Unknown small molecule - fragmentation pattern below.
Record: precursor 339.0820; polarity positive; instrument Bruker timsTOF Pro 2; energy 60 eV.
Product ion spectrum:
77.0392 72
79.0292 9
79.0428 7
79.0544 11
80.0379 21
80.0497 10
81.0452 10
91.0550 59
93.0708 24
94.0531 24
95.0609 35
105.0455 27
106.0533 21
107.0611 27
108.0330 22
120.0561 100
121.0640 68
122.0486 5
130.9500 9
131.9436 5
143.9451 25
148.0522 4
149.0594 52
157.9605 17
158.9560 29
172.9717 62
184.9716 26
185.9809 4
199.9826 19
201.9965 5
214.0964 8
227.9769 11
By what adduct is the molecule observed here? [M+H]+. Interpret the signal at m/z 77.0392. C6H5+. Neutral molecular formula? C14H19BrN4O. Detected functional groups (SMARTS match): amide, primary amine, pyrazole, aryl bromide. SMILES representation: NC1CC2CC(C(=O)N3CCn4ncc(Br)c4C3)CC12.
